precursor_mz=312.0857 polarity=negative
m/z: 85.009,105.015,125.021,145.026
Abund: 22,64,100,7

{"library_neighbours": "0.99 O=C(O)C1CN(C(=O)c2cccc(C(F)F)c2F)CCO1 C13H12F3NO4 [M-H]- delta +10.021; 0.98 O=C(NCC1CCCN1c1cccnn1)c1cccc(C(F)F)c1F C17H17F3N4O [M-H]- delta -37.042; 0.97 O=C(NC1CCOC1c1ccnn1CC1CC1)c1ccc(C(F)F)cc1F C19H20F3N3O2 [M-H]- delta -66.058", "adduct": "[M-H]-", "formula": "C15H14F3NO3", "groups": "carboxylic acid; amide; benzene ring; pyrrolidine; aryl fluoride", "smiles": "O=C(O)C1CC2CCC1N2C(=O)c1ccc(C(F)F)cc1F", "name": "7-[4-(difluoromethyl)-2-fluorobenzoyl]-7-azabicyclo[2.2.1]heptane-2-carboxylic acid", "instrument": "Bruker timsTOF Pro 2", "collision_energy": "60 eV", "ccs": "169.1"}
